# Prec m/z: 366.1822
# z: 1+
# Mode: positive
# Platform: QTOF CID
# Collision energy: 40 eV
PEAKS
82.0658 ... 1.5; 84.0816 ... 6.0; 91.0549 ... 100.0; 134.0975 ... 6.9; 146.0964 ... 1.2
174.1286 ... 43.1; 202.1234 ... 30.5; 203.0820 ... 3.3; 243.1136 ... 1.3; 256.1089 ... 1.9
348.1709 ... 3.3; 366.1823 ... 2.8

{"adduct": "[M+H]+", "formula": "C21H23N3O3", "smiles": "O=C1COc2cc(NC(=O)C3CCCN(Cc4ccccc4)C3)ccc2N1"}
